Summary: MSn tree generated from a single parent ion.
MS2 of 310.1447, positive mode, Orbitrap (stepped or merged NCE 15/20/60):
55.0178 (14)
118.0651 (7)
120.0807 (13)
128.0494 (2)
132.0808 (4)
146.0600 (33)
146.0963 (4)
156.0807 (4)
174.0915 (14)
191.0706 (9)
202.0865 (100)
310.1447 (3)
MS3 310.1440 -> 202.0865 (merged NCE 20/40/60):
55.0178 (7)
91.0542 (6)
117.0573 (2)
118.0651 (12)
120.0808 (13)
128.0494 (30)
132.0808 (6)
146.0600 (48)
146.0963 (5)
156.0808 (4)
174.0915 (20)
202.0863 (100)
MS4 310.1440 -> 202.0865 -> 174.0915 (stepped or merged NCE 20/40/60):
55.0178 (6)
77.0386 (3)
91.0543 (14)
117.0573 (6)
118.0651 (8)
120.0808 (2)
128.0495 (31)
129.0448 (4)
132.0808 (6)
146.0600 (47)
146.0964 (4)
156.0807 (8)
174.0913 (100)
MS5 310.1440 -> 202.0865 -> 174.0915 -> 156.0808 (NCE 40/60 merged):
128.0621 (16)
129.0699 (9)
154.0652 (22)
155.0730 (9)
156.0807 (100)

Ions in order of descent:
C19H20NO3+ -(C7H8O)-> C12H12NO2+ -(CO)-> C11H12NO+ -(H2O)-> C11H10N+
adduct	[M+H]+
formula	C19H19NO3
smiles	Cc1ccc(OC(=O)CCC(=O)N2CCc3ccccc32)cc1
